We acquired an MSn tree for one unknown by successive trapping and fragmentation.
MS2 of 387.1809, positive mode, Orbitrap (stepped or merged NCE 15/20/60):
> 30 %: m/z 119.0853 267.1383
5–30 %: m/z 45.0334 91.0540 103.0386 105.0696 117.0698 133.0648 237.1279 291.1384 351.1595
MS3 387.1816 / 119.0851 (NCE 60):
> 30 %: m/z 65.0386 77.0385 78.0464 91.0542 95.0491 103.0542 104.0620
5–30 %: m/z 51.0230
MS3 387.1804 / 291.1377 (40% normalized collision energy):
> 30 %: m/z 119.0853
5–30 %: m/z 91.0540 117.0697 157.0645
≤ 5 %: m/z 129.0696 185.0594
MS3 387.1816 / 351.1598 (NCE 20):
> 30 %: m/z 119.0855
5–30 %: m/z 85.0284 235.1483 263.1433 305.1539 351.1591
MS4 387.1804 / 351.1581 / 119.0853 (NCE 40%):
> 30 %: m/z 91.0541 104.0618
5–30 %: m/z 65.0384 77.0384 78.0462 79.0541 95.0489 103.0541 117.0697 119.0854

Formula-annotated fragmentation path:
C22H27O6+, minus C13H16O6 gives C9H11+
C22H27O6+, minus C2H8O4 gives C20H19O2+
C22H27O6+, minus H4O2 gives C22H23O4+, minus C13H12O4 gives C9H11+
Question: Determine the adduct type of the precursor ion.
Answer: [M+H]+
Question: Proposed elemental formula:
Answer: C22H26O6
Question: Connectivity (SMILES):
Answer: CCc1ccc(Cc2ccc3c(c2)C2(OC3)OC(CO)C(O)C(O)C2O)cc1
Question: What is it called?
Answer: Tofogliflozin
